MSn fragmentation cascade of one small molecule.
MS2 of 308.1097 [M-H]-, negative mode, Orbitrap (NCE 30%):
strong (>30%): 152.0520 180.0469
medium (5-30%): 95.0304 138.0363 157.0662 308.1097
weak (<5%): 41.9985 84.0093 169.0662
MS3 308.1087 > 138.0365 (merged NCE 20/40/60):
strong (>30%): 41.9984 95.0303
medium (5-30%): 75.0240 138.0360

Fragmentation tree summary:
C19H15FNO2- -(C12H10O)-> C7H5FNO-
- What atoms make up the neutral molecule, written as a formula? C19H16FNO2
- Annotation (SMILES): O=C(NCC(O)c1cccc2ccccc12)c1cccc(F)c1
